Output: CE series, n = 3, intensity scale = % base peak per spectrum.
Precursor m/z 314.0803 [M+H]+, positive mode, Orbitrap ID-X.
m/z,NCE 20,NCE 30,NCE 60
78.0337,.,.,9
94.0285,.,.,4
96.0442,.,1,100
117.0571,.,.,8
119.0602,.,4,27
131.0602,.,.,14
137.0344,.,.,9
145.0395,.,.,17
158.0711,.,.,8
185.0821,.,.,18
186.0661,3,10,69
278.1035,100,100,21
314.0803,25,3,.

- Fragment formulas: 278.1035 C15H12N5O+, 186.0661 C10H8N3O+, 185.0821 C10H9N4+
- Which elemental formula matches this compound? C15H12ClN5O
- Connectivity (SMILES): Cc1c(C(=O)Nc2cccnc2Cl)cnn1-c1ccccn1
